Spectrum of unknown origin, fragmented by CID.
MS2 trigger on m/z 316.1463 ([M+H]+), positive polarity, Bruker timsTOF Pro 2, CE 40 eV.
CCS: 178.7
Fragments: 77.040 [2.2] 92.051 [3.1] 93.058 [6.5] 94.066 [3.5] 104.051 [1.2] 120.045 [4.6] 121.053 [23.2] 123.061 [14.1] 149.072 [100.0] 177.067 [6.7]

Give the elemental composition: C17H18FN3O2
What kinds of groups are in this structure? amide; benzene ring; aryl fluoride
Translate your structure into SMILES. Cc1ccc(CNC(=O)Cn2nc(C3CC3)ccc2=O)cc1F
What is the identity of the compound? 2-(3-cyclopropyl-6-oxo-1,6-dihydropyridazin-1-yl)-N-[(3-fluoro-4-methylphenyl)methyl]acetamide
